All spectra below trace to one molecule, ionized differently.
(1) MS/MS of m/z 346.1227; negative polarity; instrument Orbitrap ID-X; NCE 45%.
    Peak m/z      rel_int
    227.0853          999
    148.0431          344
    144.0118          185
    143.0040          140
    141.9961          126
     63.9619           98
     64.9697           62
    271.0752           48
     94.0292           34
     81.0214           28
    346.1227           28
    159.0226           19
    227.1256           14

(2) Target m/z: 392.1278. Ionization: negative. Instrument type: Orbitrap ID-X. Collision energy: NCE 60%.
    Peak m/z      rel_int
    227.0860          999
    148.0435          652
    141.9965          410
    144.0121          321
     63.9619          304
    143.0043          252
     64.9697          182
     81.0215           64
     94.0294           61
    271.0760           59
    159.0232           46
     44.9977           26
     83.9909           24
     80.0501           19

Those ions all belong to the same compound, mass 347.1300 from 346.1227 as [M-H]-, 347.1296 from 392.1278 as [M+HCOO]-.
1. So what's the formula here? C17H21N3O3S
2. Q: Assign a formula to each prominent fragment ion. from the [M+HCOO]- precursor, 227.0860 C10H15N2O2S-, 148.0435 C5H10NO2S-, 144.0121 C5H6NO2S-, 141.9965 C5H4NO2S-, 63.9619 O2S-
3. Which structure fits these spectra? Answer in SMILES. Cn1cc(S(=O)(=O)N2CCCCC2)cc1C(=O)Nc1ccccc1
4. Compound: 1-METHYL-N-PHENYL-4-(PIPERIDINE-1-SULFONYL)-1H-PYRROLE-2-CARBOXAMIDE
